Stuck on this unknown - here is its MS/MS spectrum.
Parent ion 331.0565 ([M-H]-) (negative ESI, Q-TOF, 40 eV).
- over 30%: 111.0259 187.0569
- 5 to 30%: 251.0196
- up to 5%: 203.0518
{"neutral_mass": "332.0631", "fragments": "251.0196 C12H8FO3S-, 187.0569 C12H8FO-, 111.0259 C6H4FO-", "formula": "C16H13FN2O3S", "smiles": "N#CC1(NS(=O)(=O)c2ccc(Oc3cccc(F)c3)cc2)CC1"}
